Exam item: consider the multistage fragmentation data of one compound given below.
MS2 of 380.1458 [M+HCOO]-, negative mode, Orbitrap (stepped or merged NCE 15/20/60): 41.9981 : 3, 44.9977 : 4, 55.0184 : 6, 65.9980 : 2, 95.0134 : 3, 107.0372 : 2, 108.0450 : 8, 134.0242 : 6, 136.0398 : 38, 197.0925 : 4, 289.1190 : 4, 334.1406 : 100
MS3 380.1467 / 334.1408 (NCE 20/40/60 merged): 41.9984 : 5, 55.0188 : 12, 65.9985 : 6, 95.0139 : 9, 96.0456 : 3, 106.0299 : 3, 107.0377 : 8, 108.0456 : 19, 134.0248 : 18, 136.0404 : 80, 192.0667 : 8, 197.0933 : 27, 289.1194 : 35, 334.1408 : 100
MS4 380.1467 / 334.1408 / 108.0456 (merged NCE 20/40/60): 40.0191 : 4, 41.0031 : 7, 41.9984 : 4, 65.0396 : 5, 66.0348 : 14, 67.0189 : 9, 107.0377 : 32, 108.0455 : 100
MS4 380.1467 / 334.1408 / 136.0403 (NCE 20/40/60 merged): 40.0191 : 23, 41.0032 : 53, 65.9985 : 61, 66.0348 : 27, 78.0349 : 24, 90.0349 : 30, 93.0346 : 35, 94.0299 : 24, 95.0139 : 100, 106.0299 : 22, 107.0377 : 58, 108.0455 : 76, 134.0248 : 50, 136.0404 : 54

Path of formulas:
C17H22N3O7-, minus CH2O2 gives C16H20N3O5-, minus C10H14N2O4 gives C6H6NO-
C17H22N3O7-, minus CH2O2 gives C16H20N3O5-, minus C9H14N2O3 gives C7H6NO2-
Formula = C16H21N3O5
Smiles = CC(C(=O)Nc1ccc2c(c1)OCO2)N1CCCC(O)(C(N)=O)C1
